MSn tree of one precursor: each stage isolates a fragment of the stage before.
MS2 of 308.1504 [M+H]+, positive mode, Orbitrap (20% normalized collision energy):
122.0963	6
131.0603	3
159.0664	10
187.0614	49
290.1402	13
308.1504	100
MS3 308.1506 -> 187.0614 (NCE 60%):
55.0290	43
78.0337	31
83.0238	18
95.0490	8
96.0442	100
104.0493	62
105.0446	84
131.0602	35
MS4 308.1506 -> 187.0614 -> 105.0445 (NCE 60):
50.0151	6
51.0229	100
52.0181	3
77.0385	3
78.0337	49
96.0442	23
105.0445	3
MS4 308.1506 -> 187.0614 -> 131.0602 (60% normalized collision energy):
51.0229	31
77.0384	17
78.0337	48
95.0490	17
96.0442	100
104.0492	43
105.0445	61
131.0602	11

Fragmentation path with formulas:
C17H18N5O+ -(C8H11N)-> C9H7N4O+ -(CN2O)-> C8H7N2+
What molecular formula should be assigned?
C17H17N5O
Chemical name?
N~1~-(3,5-DIMETHYLPHENYL)-2-[3-(2-PYRIDYL)-1H-1,2,4-TRIAZOL-5-YL]ACETAMIDE
Enter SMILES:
Cc1cc(C)cc(NC(=O)Cc2nc(-c3ccccn3)n[nH]2)c1
